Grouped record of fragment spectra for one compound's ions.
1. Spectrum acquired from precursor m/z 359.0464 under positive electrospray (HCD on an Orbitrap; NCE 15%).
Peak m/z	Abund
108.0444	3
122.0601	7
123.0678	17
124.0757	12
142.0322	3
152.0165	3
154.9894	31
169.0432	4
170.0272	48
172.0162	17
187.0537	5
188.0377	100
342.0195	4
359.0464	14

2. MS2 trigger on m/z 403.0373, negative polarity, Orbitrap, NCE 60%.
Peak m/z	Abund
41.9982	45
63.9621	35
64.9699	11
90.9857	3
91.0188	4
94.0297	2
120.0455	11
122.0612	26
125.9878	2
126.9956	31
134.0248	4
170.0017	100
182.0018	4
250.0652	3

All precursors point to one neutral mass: 358.0391 from 359.0464 as [M+H]+; 358.0391 from 403.0373 as [M+HCOO]-.
Formula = C14H15ClN2O5S
Fragments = from the [M+H]+ precursor, 188.0377 C7H10NO3S+; 172.0162 C7H7ClNO2+; 170.0272 C7H8NO2S+; 154.9894 C7H4ClO2+; 124.0757 C7H10NO+
Smiles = NC(=O)C1CCS(=O)(=O)C12CN(C(=O)c1ccc(Cl)c(O)c1)C2
